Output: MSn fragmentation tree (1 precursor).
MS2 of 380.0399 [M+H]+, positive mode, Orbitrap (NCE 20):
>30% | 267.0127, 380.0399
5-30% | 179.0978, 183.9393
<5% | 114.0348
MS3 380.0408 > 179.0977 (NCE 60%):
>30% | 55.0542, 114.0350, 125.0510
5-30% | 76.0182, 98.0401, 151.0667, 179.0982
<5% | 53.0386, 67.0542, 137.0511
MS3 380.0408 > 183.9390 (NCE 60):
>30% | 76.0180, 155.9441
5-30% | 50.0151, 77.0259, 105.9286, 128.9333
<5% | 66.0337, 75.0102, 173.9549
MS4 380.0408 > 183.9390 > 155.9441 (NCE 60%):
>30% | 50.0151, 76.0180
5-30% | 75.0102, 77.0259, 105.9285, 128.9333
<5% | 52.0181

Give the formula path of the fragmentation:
C16H16BrFN3O2+ -(C6H4BrNO2)-> C10H12FN2+
C16H16BrFN3O2+ -(C10H13FN2O)-> C6H3BrNO+ -(CO)-> C5H3BrN+
Formula	C16H15BrFN3O2
Smiles	c1(OCC2CCN(C(=O)c3cncc(Br)c3)C2)ccc(F)cn1
